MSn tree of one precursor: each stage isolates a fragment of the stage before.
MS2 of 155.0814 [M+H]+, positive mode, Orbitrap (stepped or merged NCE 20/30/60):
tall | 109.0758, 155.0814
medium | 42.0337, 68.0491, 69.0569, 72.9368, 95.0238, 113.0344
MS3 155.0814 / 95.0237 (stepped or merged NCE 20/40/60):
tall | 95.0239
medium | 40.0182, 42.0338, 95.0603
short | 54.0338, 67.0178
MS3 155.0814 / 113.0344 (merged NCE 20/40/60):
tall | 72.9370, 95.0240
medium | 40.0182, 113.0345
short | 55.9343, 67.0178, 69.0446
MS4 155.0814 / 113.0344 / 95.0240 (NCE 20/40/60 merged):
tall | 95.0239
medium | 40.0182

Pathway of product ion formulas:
C7H11N2O2+, minus C3H8O gives C4H3N2O+
C7H11N2O2+, minus C3H6 gives C4H5N2O2+, minus H2O gives C4H3N2O+
Question: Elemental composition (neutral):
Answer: C7H10N2O2
Question: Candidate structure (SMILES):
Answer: Cc1n[nH]c(C)c1CC(=O)O
